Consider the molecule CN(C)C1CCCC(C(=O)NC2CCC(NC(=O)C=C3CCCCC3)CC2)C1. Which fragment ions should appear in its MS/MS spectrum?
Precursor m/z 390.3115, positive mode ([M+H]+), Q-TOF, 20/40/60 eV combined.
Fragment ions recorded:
masses = [79.0547,81.0705,83.0861,95.0861,98.0969,123.0811,126.0920,140.1077,154.1232,206.1547,220.1706,345.2551,390.3132]
heights = [3,11,3,4,5,31,16,17,4,19,81,82,100]
